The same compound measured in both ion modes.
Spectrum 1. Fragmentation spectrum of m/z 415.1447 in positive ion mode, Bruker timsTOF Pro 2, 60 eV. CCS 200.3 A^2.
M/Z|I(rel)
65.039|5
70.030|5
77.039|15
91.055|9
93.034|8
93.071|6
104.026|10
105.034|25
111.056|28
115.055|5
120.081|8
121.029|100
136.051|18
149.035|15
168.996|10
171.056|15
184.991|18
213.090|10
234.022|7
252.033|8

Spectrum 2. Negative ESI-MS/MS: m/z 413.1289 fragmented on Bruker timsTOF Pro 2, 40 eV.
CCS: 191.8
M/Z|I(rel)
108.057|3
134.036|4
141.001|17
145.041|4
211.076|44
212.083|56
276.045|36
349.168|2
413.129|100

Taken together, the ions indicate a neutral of 414.1374 from 415.1447 as [M+H]+; 414.1362 from 413.1289 as [M-H]-.
formula	C20H22N4O4S
fragments	from the [M-H]- precursor, 212.083 C12H10N3O-; 141.001 C6H5O2S-; 134.036 C6H4N3O-; 108.057 C5H6N3-
smiles	Cc1nccc(NC(=O)c2cccc(S(=O)(=O)N3CC4CC5CC4C3C5O)c2)n1
name	3-({2-hydroxy-4-azatricyclo[4.2.1.0,3,7]nonan-4-yl}sulfonyl)-N-(2-methylpyrimidin-4-yl)benzamide
